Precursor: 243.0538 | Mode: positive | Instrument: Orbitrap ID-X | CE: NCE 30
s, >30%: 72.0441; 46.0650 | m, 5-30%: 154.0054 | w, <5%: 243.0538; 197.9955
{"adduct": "[M+H]+", "formula": "C10H11ClN2O3", "fragments": "154.0054 C7H5ClNO+, 72.0441 C3H6NO+, 46.0650 C2H8N+", "rdbe": "6", "groups": "carboxylic acid; urea; benzene ring; aryl chloride", "smiles": "c1c(NC(=O)N(C)C)ccc(C(=O)O)c1Cl"}
